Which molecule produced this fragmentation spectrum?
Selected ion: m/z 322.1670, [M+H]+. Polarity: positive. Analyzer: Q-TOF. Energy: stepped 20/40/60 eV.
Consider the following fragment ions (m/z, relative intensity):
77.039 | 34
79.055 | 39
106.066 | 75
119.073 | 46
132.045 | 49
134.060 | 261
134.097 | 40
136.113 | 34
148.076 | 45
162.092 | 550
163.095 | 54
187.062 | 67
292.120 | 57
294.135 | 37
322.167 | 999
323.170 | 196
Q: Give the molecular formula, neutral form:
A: C18H19N5O
Q: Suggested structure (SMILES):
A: n1cn(-c2cccc(NC(=O)c3ccc(N(C)CC)cc3)c2)cn1
Q: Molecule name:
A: 4-[ethyl(methyl)amino]-N-[3-(4H-1,2,4-triazol-4-yl)phenyl]benzamide
